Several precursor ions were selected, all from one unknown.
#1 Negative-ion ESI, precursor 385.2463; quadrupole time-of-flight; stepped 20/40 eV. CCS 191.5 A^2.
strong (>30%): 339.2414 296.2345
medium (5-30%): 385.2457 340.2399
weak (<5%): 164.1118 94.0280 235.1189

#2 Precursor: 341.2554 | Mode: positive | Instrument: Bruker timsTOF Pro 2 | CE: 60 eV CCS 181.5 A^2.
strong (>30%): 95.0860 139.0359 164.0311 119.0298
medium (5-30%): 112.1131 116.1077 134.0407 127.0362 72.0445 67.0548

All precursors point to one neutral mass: 340.2481 from 385.2463 as [M+HCOO]-; 340.2481 from 341.2554 as [M+H]+.
Q: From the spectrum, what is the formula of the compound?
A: C17H32N4O3
Q: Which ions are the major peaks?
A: from the [M+HCOO]- precursor, 339.2414 C17H31N4O3-; 296.2345 C16H30N3O2-
Q: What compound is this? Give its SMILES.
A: CC1(C)CN(C2(CNC(=O)CCNC(N)=O)CCCCC2)CCO1
